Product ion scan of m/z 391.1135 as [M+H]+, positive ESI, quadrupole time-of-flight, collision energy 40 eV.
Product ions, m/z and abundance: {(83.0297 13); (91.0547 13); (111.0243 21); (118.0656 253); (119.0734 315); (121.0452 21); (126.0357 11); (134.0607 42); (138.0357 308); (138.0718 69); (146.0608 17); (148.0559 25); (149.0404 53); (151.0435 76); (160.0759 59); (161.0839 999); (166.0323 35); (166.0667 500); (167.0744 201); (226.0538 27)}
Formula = C19H19FN2O4S
Smiles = CC(=O)N1CCc2cc(S(=O)(=O)N3CC(C)Oc4cc(F)ccc43)ccc21
